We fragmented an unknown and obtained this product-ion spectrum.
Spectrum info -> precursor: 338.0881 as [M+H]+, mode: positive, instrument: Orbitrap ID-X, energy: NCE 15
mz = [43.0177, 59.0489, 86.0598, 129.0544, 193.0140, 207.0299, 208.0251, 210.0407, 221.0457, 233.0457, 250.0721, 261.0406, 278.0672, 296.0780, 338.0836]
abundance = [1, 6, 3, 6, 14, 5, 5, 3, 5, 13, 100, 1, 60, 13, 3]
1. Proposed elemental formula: C16H19NO3S2
2. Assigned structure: CC(=O)OC(C)(C)C(=O)NCCc1ccc(-c2cccs2)s1
